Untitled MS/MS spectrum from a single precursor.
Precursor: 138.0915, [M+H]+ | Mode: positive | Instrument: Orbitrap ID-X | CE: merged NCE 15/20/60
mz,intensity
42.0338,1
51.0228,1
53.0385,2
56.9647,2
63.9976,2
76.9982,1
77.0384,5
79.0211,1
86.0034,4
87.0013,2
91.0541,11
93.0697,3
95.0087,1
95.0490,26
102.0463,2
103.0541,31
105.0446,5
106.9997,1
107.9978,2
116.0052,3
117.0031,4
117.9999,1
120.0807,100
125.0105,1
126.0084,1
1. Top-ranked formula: C8H11NO
2. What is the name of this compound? 2-Amino-1-phenylethanol
3. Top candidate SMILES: c1ccc(C(O)CN)cc1
